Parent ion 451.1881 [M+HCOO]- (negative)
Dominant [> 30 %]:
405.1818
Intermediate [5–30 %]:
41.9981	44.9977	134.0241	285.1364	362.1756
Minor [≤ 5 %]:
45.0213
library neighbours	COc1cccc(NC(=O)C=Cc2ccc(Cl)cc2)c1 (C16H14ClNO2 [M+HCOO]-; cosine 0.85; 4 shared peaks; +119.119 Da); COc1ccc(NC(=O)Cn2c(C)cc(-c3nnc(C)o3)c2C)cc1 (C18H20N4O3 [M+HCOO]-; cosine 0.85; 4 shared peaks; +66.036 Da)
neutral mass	406.1893
formula	C24H26N2O4
diagnostic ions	41.9981 = cyanate
groups	amide; alcohol; benzene ring
smiles	NC(=O)c1cccc(Oc2ccc(NC(=O)C34CC5CC(CC(O)(C5)C3)C4)cc2)c1
instrument	Orbitrap ID-X, MSn scans merged into one pseudo-MS2
collision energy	merged NCE 15/20/40/60
